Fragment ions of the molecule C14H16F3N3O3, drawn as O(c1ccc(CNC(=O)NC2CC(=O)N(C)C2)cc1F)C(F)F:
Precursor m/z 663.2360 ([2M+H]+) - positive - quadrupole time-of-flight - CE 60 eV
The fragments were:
| m/z | rel. int. | ion |
|---|---|---|
| 70.0647 | 2 | C4H8N+ |
| 98.0606 | 100 | C5H8NO+ |
| 115.0867 | 15 | C5H11N2O+ |
| 125.0405 | 7 |  |
| 141.0651 | 2 | C6H9N2O2+ |
| 175.0368 | 26 | C8H6F3O+ |
CCS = 226.7
